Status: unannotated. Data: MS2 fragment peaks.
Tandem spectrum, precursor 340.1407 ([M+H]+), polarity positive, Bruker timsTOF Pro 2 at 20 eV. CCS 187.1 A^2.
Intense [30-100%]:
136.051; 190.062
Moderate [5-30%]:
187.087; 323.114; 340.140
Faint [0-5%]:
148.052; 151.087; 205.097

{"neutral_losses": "H3N (ammonia) to 323.114", "formula": "C17H17N5O3", "smiles": "c1cc(C(N)=O)cc(C)c1NC(=O)CCn1nc2ccccn2c1=O"}
